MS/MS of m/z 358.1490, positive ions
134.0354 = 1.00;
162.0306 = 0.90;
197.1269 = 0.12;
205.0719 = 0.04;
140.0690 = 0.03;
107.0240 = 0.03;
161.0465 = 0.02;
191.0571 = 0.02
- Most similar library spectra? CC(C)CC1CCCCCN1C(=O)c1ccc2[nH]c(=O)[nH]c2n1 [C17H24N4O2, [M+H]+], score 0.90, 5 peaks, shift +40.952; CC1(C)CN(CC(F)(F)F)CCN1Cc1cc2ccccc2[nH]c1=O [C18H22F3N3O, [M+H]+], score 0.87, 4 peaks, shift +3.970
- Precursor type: [M+H]+
- Formulas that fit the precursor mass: C17H22ClF2N3O (-0.6 ppm), C15H18F3N5O2 (+1.3 ppm), C12H20ClN9O2 (-3.2 ppm), C14H22F3NO6 (+5.0 ppm); 65 CHNOPSFCl formulas within 10 ppm
- Which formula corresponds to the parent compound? C15H18F3N5O2
- Elemental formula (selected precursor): C15H19F3N5O2+
- Main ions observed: 205.0719 C9H9N4O2+; 197.1269 C8H16F3N2+; 162.0306 C7H4N3O2+; 134.0354 C6H4N3O+
- Report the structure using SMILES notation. C1C(C)CN(C(=O)c2ccc3[nH]c(=O)[nH]c3n2)CCN1CC(F)(F)F
- Instrument: Bruker timsTOF Pro 2
- Which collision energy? 40 eV
- Collision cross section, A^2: 177.4
